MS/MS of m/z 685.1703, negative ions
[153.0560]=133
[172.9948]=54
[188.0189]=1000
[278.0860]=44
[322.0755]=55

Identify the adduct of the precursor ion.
[2M-H]-
Monoisotopic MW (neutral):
343.0890
Composition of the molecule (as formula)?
C15H18FNO5S
Structure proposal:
c1cc(S(C)(=O)=O)cc(NC(=O)CC2(C(=O)O)CCCC2)c1F
Which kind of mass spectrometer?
Bruker timsTOF Pro 2
Collision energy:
60 eV
Collision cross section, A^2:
247.5
